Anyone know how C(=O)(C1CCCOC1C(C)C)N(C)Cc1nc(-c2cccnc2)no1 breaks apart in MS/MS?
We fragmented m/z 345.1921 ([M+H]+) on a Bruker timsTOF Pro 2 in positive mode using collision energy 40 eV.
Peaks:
67.055 22 C5H7+
71.050 17 C4H7O+
78.034 7 C5H4N+
79.055 5 C6H7+
81.070 20 C6H9+
83.086 5 C6H11+
85.065 4 C5H9O+
91.054 4 C7H7+
93.070 6 C7H9+
105.045 78
107.086 5 C8H11+
109.101 100 C8H13+
120.056 9 C6H6N3+
127.112 25 C8H15O+
137.097 13 C9H13O+
146.035 51 C7H4N3O+
148.051 30 C7H6N3O+
155.107 4 C9H15O2+
180.139 3 C11H18NO+
191.093 70 C9H11N4O+
